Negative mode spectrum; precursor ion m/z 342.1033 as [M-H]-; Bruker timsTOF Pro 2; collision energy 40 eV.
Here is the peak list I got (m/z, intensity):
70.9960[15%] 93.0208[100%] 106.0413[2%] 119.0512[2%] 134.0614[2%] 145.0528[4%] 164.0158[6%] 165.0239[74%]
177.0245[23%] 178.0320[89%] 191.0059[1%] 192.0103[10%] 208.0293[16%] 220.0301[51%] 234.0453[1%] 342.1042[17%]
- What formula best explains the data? C16H17N5O2S
- Predicted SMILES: COc1ccccc1CCNC(=O)c1sc(-c2nnc[nH]2)nc1C
